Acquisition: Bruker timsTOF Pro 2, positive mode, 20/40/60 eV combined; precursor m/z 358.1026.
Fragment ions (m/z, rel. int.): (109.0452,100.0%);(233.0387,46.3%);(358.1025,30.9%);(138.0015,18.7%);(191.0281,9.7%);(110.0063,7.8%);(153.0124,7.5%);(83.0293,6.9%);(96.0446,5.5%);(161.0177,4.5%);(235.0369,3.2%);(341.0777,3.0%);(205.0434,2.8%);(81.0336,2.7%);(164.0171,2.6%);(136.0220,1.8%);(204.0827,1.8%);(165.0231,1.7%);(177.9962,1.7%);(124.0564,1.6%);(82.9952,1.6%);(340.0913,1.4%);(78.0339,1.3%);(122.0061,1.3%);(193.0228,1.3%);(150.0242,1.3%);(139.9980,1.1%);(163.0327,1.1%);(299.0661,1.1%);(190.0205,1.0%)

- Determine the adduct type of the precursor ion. [M+H]+
- Formula: C18H16FN3O2S
- What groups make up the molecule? amide, thioether, benzene ring, pyridine, aryl fluoride
- Can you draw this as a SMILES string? Cc1cc(CSc2ncccc2C(=O)NCc2ccc(F)cc2)no1
- Annotated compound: N-[(4-fluorophenyl)methyl]-2-{[(5-methyl-1,2-oxazol-3-yl)methyl]sulfanyl}pyridine-3-carboxamide
